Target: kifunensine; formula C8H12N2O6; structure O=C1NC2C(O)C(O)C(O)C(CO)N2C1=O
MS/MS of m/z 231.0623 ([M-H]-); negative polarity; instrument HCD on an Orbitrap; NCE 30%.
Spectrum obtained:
| mz | rel_int | ion |
| :--- | :--- | :--- |
| 41.998 | 0.191 | CNO- |
| 109.040 | 0.179 | C5H5N2O- |
| 111.020 | 1.000 | C4H3N2O2- |
| 125.035 | 0.201 | C5H5N2O2- |
| 137.035 | 0.404 | C6H5N2O2- |
| 153.030 | 0.356 | C6H5N2O3- |
| 165.030 | 0.340 | C7H5N2O3- |
| 183.041 | 0.152 | C7H7N2O4- |
